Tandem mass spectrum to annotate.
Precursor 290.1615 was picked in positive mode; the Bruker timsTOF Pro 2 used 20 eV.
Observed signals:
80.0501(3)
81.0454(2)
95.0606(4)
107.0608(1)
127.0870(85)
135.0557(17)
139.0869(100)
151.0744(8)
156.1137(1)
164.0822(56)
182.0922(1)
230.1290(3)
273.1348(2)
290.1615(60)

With [M+H]+ as the ion type, we get M = 290.1615 - 1.0073 = 289.1542.
Mass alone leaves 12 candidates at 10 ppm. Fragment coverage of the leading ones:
C14H19N5O2 +1.2 ppm, 100%
C11H20FN5O3 -2.7 ppm, 74%
C9H20ClN9 +4.2 ppm, 99%
C12H24N3O3P -4.5 ppm, 74%
C12H18F3N5 +9.7 ppm, 98%
C14H19N5O2 and C9H20ClN9 tie on the fragments. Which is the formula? C14H19N5O2 (+1.2 ppm, RDBE 8).
Reading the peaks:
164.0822 C8H10N3O+, loss of C6H10N2O
139.0869 C7H11N2O+, loss of C7H9N3O
135.0557 C7H7N2O+, loss of C7H13N3O
127.0870 C6H11N2O+, loss of C8H9N3O
95.0606 C5H7N2+, loss of C9H13N3O2
We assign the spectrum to 3-{[1-(2-methoxyethyl)-1H-pyrazol-4-yl]methyl}-1-[(pyridin-4-yl)methyl]urea, formula C14H19N5O2, SMILES COCCn1cc(CNC(=O)NCc2ccncc2)cn1.
